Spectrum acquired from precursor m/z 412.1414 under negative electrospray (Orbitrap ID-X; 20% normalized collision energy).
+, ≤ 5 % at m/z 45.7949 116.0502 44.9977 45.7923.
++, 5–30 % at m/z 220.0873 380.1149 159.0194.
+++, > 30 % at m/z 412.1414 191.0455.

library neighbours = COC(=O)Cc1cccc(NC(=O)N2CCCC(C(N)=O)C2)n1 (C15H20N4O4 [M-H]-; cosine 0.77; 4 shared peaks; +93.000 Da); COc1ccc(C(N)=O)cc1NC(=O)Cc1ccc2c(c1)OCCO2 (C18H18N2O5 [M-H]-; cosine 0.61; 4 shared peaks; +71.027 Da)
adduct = [M-H]-
formula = C23H19N5O3
precursor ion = C23H18N5O3-
fragments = 380.1149 C22H14N5O2-, 220.0873 C14H10N3-, 191.0455 C9H7N2O3-
groups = amide, methoxy, carbamate, benzene ring, pyridine, pyrazole
smiles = COC(=O)Nc1ccc(NC(=O)c2cn(-c3ccccc3)nc2-c2cccnc2)cc1
